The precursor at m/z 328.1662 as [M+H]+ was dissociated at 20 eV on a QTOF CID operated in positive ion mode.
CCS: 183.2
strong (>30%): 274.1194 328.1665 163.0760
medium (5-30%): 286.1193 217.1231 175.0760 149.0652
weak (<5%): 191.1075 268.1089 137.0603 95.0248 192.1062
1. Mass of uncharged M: 327.1583
2. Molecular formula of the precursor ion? C18H22N3O3+
3. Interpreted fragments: 286.1193 C15H16N3O3+; 274.1194 C14H16N3O3+; 268.1089 C15H14N3O2+; 175.0760 C11H11O2+; 163.0760 C10H11O2+
4. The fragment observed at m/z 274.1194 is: C14H16N3O3+
5. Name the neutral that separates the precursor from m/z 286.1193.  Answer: C3H6
6. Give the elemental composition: C18H21N3O3
7. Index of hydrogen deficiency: 10
8. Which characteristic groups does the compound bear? amide, methoxy, benzene ring, pyrazole
9. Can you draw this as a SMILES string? COc1ccc2c(c1)OCC(NC(=O)c1ccnn1C1CCC1)C2
